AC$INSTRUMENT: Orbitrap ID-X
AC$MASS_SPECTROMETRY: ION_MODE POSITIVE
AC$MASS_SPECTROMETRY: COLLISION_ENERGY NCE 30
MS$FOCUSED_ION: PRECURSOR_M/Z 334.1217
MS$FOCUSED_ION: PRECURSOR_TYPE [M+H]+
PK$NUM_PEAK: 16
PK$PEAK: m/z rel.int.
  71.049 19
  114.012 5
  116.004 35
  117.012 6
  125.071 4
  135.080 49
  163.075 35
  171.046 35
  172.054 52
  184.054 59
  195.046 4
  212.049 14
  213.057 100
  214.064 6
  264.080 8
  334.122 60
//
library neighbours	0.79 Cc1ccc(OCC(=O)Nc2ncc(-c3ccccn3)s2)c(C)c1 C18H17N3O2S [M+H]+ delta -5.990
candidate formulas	C14H21F2N3S2 (-0.2 ppm), C16H19N3O3S (-0.9 ppm), C12H23F3NO2PS (+1.5 ppm), C16H17ClFN5 (-3.7 ppm); 34 CHNOPSFCl formulas within 5 ppm
formula	C16H19N3O3S
precursor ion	C16H20N3O3S+
smiles	Cc1cccc(C)c1OCC(=O)Nc1nnc(C2CCCO2)s1
